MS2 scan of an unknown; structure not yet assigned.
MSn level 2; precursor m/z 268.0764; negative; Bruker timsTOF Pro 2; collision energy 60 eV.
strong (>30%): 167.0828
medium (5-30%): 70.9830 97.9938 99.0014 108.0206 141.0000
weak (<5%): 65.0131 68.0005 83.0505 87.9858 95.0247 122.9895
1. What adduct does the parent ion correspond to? [M-H]-
2. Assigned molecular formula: C11H15N3O3S
3. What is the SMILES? CC1CC(C(=O)Nc2ncc(C(N)=O)s2)CCO1
4. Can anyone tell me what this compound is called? 2-(2-methyloxane-4-amido)-1,3-thiazole-5-carboxamide
